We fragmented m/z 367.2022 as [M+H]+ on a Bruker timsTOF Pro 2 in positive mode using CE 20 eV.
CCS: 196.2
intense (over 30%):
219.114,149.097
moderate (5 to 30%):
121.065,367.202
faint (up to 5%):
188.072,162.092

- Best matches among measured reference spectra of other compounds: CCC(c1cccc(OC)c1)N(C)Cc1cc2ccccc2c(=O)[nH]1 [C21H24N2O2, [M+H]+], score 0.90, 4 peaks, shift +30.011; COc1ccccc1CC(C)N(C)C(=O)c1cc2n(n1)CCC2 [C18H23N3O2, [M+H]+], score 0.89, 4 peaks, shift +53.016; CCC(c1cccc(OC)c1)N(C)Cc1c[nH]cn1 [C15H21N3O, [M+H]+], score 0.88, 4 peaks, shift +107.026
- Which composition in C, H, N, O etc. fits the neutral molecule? C22H26N2O3
- Precursor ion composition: C22H27N2O3+
- Functional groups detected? amide; lactam; methoxy; benzene ring
- Putative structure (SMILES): CCC(c1cccc(OC)c1)N(C)C(=O)c1ccc2c(c1)CCCC(=O)N2
